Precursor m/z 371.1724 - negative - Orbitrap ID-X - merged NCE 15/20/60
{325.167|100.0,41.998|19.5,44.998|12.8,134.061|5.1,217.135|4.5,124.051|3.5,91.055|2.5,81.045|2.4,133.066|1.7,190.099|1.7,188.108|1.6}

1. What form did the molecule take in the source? [M+HCOO]-
2. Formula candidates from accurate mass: C18H22N4O2 (-0.2 ppm), C9H24FN8O2P (-0.6 ppm), C10H24ClFN8O (-1.1 ppm), C15H26ClF3N2 (+1.6 ppm), C13H23ClN8 (+2.4 ppm); 17 CHNOPSFCl formulas within 5 ppm
3. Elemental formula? C18H22N4O2
4. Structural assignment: Cc1cc(C(=O)N2CCC(NC(=O)c3ccccc3C)CC2)n[nH]1
